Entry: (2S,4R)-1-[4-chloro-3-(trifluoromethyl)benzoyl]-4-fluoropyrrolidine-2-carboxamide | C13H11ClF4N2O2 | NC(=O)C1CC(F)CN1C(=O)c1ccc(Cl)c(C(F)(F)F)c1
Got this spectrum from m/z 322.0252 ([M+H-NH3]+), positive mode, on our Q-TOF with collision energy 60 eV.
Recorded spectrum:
masses = [144.019, 158.981, 178.987, 206.981, 206.996];
heights = [7, 2, 100, 11, 4];
CCS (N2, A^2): 162.4
